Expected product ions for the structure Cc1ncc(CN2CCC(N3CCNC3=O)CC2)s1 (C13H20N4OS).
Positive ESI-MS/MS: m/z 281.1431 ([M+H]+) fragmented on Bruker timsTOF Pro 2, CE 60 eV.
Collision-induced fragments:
major (above 30% of base peak):
70.9953 112.0217 [C5H6NS+]
moderate (5-30%):
82.0655 [C5H8N+]
minor (below 5%):
68.0500 [C4H6N+] 84.0814 [C5H10N+]
Collision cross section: 162.5
